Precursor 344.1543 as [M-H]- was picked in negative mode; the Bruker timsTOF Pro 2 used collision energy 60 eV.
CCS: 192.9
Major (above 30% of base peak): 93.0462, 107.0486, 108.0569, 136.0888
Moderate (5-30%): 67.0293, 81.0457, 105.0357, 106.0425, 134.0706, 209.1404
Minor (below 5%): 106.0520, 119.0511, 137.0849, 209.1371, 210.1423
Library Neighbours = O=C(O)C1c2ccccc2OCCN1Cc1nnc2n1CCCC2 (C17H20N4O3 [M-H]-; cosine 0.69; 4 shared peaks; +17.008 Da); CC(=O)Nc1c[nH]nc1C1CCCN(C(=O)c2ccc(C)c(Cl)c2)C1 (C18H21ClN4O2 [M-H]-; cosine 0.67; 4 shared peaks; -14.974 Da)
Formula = C17H23N5OS
Smiles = CN(C)C(=O)CN1CCC(Nc2nc(-c3ccccc3)ns2)CC1
